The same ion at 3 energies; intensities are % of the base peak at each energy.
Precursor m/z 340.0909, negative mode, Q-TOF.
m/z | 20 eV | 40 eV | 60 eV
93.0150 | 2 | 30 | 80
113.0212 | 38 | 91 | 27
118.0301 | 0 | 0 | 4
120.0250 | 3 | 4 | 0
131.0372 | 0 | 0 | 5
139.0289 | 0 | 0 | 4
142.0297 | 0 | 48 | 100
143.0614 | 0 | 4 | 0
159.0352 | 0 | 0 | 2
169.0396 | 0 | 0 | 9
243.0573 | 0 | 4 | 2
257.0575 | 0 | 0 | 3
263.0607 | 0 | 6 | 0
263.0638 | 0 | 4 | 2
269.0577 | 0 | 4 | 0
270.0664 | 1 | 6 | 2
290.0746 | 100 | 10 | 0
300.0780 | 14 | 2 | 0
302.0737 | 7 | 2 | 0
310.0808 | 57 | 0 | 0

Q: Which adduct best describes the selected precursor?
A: [M-H]-
Q: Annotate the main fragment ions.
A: 310.0808 C17H10F2N3O-, 300.0780 C18H10N3O2-, 113.0212 C6H3F2-, 93.0150 C6H2F-
Q: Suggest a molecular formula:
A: C18H13F2N3O2
Q: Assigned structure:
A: OCC(Nc1ncnc2c1oc1ccccc12)c1c(F)cccc1F
